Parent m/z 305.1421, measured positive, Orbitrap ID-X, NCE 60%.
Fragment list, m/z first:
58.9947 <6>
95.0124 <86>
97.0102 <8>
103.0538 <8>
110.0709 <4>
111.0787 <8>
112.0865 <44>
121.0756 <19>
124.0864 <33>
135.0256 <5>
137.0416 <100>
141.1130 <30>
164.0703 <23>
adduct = [M+H]+
formula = C15H20N4OS
smiles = CC(CNC(=O)C1CCCc2sccc21)c1nncn1C
